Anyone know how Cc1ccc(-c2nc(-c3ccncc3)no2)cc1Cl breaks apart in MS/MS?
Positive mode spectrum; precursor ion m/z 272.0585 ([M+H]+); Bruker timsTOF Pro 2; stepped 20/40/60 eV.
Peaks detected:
ABUNDANT (over 30%): m/z 121.040, 272.060
LESS ABUNDANT (5 to 30%): m/z 79.042, 105.045
LOW ABUNDANCE (up to 5%): m/z 125.016
CCS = 168.0
